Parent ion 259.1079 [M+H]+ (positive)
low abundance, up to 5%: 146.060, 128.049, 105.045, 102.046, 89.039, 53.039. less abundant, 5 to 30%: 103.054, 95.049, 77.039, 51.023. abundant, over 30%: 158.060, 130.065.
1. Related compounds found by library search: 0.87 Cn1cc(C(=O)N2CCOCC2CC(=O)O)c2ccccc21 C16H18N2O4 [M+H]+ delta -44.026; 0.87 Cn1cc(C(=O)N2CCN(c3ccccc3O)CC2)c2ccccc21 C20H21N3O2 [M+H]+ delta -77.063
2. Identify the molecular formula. C14H14N2O3
3. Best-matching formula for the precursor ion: C14H15N2O3+
4. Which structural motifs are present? carboxylic acid, amide, benzene ring, indole
5. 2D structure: c1cccc2c1c(C(=O)NC1(C(=O)O)CC1)cn2C
6. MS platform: Orbitrap ID-X, MSn scans merged into one pseudo-MS2
7. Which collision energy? merged NCE 15/20/40/60
